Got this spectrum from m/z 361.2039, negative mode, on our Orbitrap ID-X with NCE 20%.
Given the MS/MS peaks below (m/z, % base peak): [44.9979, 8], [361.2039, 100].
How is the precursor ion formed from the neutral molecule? [M-H]-. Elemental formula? C22H26N4O.
